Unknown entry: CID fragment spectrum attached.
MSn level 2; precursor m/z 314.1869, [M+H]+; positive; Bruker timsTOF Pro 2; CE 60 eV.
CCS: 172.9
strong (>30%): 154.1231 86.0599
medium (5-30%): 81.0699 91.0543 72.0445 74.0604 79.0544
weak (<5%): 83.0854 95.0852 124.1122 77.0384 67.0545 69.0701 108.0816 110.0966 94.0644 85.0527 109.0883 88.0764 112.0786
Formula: C18H23N3O2
Name: 4-[(3-benzyl-1,2,4-oxadiazol-5-yl)methyl]-octahydro-2H-1,4-benzoxazine
Smiles: c1ccc(Cc2noc(CN3CCOC4CCCCC43)n2)cc1
